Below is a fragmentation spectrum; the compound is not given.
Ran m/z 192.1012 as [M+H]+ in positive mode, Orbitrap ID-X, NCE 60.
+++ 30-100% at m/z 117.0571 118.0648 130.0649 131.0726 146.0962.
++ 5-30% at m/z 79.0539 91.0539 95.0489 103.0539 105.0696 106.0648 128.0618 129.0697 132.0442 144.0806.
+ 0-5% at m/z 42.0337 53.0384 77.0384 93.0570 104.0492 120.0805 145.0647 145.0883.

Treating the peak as [M+H]+ leaves a neutral of 192.1012 - 1.0073 = 191.0939 Da.
2 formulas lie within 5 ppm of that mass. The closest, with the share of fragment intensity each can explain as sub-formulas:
C6H14ClN5 +0.8 ppm, 1%
C11H13NO2 -3.7 ppm, 100%
A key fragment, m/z 131.0726, matches C9H9N+ derived from C11H13NO2 and has no counterpart in C6H14ClN5.
The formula C11H13NO2 best accounts for the observed fragments, at -3.7 ppm and RDBE 6.
The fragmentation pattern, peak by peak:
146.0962 C10H12N+, loss of formic acid (or H2O + CO) (CH2O2)
131.0726 C9H9N+, loss of C2H5O2
130.0649 C9H8N+, loss of C2H6O2
118.0648 C8H8N+, loss of C3H6O2 (methyl acetate or propionic acid)
117.0571 C8H7N+, loss of C3H7O2
106.0648 C7H8N+, loss of C4H6O2
79.0539 C6H7+, loss of C5H7NO2
The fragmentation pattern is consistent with C1C(C)Nc2ccccc2C1C(=O)O, formula C11H13NO2.
